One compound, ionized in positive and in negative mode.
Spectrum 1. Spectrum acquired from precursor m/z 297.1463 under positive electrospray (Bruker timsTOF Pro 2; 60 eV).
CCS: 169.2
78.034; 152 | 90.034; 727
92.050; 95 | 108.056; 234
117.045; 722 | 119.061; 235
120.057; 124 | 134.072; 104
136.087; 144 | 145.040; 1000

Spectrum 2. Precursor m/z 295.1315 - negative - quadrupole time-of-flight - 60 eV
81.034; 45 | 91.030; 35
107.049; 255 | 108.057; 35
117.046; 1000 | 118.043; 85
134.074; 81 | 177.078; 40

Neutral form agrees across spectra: 296.1390 from 297.1463 as [M+H]+; 296.1388 from 295.1315 as [M-H]-.
From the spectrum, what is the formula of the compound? C15H16N6O. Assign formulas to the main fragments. from the [M+H]+ precursor, 145.040 C8H5N2O+; 119.061 C7H7N2+; 117.045 C7H5N2+; 108.056 C5H6N3+; 90.034 C6H4N+. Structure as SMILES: O=C(c1cnc2ccccn12)N1CCCCC1c1nc[nH]n1.
